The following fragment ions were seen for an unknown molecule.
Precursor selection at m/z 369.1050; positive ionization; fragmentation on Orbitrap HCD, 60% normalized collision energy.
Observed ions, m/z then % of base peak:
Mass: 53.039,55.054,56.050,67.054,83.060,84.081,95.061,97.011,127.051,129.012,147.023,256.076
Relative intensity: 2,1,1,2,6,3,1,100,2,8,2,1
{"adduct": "[M+H]+", "formula": "C15H20N4O3S2", "groups": "urea; piperidine; thiophene; imidazole", "smiles": "C1CN(C(=O)NCc2cccs2)CCC1S(=O)(=O)c1nccn1C"}
